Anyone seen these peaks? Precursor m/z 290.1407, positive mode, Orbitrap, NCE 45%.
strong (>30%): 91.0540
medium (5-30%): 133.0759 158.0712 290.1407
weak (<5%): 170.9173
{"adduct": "[M+H-H2O]+", "formula": "C17H17N5O", "name": "Ogerin", "smiles": "c1(CO)ccccc1-c1nc(N)nc(NCc2ccccc2)n1"}
